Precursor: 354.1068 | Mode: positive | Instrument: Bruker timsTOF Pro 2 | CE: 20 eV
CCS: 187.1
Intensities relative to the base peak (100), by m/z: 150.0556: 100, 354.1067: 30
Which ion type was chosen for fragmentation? [M+H]+. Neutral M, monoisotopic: 353.0987. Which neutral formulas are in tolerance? C11H12FN9O4 (-0.3 ppm), C8H16ClF4N7O2 (+1.4 ppm), C11H20N3O8P (+2.0 ppm), C16H14F3N3O3 (+2.3 ppm); 96 CHNOPSFCl formulas within 10 ppm. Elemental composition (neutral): C16H14F3N3O3. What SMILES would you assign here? Cc1nc(C(F)(F)F)ccc1C(=O)NC(Cc1ccncc1)C(=O)O.
